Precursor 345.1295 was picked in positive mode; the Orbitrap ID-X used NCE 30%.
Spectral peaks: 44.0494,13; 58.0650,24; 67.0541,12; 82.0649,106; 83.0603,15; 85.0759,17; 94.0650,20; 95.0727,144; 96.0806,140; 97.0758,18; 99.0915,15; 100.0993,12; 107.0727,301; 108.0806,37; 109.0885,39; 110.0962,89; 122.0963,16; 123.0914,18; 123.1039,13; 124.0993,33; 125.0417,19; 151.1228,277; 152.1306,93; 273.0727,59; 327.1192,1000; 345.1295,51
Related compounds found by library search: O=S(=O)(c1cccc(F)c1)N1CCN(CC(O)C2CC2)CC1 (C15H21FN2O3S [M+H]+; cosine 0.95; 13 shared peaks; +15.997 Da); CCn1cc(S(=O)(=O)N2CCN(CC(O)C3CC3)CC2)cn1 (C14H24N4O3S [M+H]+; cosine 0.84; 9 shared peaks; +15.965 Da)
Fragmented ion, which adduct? [M+H]+
Exact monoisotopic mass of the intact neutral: 344.1228
What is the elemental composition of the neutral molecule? C15H24N2O3S2
What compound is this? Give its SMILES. CCc1ccc(S(=O)(=O)N2CCN(CC(O)C3CC3)CC2)s1
